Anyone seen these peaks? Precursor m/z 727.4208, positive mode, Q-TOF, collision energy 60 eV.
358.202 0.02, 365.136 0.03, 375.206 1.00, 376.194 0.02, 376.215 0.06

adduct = [2M+Na]+
formula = C22H28N2O2
precursor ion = C44H56N4NaO4+
